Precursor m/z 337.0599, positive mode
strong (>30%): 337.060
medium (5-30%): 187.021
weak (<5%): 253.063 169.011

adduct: [M+H]+
formula: C16H9ClN6O
instrument: Orbitrap ID-X
collision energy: NCE 20%
